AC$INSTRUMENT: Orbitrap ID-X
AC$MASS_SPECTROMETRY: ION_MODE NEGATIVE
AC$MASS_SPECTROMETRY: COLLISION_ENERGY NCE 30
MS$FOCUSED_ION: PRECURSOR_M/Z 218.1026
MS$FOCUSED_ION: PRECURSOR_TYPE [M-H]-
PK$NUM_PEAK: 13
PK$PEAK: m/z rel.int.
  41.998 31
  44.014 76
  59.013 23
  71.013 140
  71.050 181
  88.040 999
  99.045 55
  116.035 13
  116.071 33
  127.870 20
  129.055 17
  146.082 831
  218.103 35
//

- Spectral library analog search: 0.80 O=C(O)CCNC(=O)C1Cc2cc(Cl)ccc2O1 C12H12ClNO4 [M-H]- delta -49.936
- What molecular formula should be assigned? C9H17NO5
- Which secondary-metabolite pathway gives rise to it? Amino acids and Peptides / Small peptides / Dipeptides
- Moieties: carboxylic acid; amide; alcohol
- So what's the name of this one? pantothenic acid
- Deduced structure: CC(C)(CO)C(O)C(=O)NCCC(=O)O
- In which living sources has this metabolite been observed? Caenorhabditis elegans
